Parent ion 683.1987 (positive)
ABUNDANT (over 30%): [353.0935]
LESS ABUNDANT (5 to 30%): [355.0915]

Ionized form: [2M+Na]+
If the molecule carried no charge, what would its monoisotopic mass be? 330.1038
Elemental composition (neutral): C17H18N2O3S
Precursor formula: C34H36N4NaO6S2+
Instrument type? Bruker timsTOF Pro 2
Energy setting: 40 eV
CCS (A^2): 263.6
